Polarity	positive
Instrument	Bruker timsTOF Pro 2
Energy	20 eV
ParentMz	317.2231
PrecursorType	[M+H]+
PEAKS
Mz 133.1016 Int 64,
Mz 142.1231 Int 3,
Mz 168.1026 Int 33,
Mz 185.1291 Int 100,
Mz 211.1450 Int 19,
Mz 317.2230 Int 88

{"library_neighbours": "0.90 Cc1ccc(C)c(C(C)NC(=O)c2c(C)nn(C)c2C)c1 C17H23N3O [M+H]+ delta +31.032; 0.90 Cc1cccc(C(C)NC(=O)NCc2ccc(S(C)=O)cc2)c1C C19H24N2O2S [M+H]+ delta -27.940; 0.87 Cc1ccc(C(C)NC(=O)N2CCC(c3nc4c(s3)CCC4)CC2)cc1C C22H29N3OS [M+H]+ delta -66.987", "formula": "C19H28N2O2", "precursor_ion": "C19H29N2O2+", "fragments": "185.1291 C9H17N2O2+, 168.1026 C9H14NO2+, 133.1016 C10H13+", "smiles": "Cc1ccc(C)c(C(C)NC(=O)N2CCC3(CCOCC3)C2)c1"}
